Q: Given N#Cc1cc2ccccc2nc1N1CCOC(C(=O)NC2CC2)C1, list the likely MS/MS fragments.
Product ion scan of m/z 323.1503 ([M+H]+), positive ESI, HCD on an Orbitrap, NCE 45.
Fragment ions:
58.0651 [4] <C3H8N+>
68.0494 [3] <C4H6N+>
169.0762 [4] <C11H9N2+>
182.0716 [18] <C11H8N3+>
183.0920 [2] <C12H11N2+>
194.0715 [9] <C12H8N3+>
196.0871 [49] <C12H10N3+>
208.0873 [3] <C13H10N3+>
209.0951 [2]
210.0665 [5] <C12H8N3O+>
210.1028 [31] <C13H12N3+>
220.0873 [6] <C14H10N3+>
238.0977 [100] <C14H12N3O+>
